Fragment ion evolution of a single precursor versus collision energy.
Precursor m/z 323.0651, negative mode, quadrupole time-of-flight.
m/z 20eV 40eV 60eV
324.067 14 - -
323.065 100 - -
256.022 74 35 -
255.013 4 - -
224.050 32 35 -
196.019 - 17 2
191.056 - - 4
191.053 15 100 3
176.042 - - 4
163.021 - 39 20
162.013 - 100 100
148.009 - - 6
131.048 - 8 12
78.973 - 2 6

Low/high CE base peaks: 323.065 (C13H15N4O2S2-) / 162.013 (C7H4N3S-).
1. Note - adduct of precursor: [M-H]-
2. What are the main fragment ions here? 256.022 C9H10N3O2S2-; 224.050 C9H10N3O2S-; 196.019 C7H6N3O2S-; 162.013 C7H4N3S-
3. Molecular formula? C13H16N4O2S2
4. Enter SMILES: CCn1c(SCCCC#N)nc2cc(S(N)(=O)=O)ccc21
